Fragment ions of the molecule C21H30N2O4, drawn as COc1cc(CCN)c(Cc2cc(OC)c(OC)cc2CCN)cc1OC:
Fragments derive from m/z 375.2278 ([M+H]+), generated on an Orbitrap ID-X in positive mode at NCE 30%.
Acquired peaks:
s [> 30 %]: 194.117
m [5–30 %]: 165.091 177.091 206.118 358.201
w [≤ 5 %]: 162.091 179.107
